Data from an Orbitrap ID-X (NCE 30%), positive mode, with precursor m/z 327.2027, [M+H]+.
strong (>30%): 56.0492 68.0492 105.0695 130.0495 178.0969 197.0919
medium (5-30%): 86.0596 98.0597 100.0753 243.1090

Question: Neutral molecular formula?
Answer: C15H26N4O4
Question: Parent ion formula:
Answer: C15H27N4O4+
Question: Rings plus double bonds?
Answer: 5
Question: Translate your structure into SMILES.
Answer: CC(C)CC(C)OC(=O)N1CCOC(Cn2cc(CO)nn2)C1
